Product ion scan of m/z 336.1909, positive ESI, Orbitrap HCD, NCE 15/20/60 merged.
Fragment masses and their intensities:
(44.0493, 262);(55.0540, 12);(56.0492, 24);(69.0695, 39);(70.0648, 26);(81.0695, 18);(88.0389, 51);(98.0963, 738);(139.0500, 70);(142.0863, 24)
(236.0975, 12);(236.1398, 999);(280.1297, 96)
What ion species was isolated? [M+H]+. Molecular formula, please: C17H25N3O4. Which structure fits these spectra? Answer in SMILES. CC(C)(C)OC(=O)N1CCCC(COc2cc(C(N)=O)ccn2)C1.
